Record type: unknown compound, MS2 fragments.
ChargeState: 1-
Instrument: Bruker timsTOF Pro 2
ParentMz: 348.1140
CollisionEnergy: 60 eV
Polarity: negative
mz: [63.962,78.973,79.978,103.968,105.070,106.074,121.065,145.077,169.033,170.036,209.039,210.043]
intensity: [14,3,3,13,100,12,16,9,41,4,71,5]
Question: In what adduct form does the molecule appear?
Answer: [M-H]-
Question: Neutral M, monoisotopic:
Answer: 349.1209
Question: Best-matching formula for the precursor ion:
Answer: C15H18N5O3S-
Question: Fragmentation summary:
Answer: 169.033 C8H9O2S-; 105.070 C8H9-; 63.962 O2S-
Question: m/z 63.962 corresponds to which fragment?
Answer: O2S-
Question: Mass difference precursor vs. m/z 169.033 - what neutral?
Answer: C7H9N5O
Question: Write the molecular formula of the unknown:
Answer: C15H19N5O3S
Question: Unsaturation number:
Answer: 9
Question: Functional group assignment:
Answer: amide; aniline nitrogen; sulfonamide; benzene ring; pyrrolidine
Question: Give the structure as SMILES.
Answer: C1CCN(C(=O)c2nn[nH]c2NS(=O)(=O)c2ccc(C)cc2C)C1
